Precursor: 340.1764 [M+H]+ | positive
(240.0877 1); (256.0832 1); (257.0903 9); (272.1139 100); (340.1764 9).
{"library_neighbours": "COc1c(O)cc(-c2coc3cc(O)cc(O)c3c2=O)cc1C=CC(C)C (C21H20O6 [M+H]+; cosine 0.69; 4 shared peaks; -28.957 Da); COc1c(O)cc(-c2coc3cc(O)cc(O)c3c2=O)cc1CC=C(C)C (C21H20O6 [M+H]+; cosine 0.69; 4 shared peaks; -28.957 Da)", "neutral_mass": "339.1695", "formula": "C18H21N5O2", "fragments": "272.1139 C13H14N5O2+; 257.0903 C12H11N5O2+", "smiles": "COc1ccc(Nc2ncnc3c2ncn3C)cc1OC1CCCC1", "instrument": "Orbitrap ID-X", "collision_energy": "NCE 30%"}
